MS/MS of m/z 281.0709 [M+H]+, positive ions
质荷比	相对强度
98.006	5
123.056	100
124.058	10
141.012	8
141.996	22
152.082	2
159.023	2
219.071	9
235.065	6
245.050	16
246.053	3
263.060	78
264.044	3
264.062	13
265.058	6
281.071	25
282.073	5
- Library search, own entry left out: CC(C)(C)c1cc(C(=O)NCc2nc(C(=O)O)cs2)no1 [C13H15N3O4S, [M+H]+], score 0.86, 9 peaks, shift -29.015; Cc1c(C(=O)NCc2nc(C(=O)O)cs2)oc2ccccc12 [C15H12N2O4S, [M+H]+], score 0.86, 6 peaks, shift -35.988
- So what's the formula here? C11H12N4O3S
- Identify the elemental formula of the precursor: C11H13N4O3S+
- Label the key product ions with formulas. 263.060 C11H11N4O2S+; 245.050 C11H9N4OS+; 235.065 C10H11N4OS+; 219.071 C10H11N4S+; 141.996 C5H4NO2S+; 141.012 C5H5N2OS+; 123.056 C6H7N2O+; 98.006 C4H4NS+
- Structure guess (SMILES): CCc1cc(C(=O)NCc2nc(C(=O)O)cs2)n[nH]1
- MS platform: Bruker timsTOF Pro 2
- Energy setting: 20 eV
- CCS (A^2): 163.2
